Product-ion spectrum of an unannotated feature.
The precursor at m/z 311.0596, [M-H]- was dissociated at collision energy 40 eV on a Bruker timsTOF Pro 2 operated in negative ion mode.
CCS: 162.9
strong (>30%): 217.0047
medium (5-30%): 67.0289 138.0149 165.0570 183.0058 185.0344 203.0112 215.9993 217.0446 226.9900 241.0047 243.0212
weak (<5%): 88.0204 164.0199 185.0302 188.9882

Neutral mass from [M-H]-: 311.0596 + 1.0073 = 312.0669 Da.
73 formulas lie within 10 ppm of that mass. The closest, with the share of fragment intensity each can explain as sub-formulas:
C9H17ClN4O4S +3.1 ppm, 93%
C8H17N4O5PS +3.7 ppm, 99%
C13H11F3N4S +3.9 ppm, 97%
Fragment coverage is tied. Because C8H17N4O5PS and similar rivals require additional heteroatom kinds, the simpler C13H11F3N4S is chosen (+3.9 ppm; RDBE 9).
Annotated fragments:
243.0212 C10H6F3N2S-, loss of C3H4N2
217.0047 C8H4F3N2S-, loss of C5H6N2
185.0344 C8H4F3N2-, loss of C5H6N2S
138.0149 C7H2F2N-, loss of C6H8FN3S
67.0289 C3H3N2-, loss of C10H7F3N2S
The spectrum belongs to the C13H11F3N4S compound Cc1cc(C(F)(F)F)c(C#N)c(SCCn2ccnc2)n1.
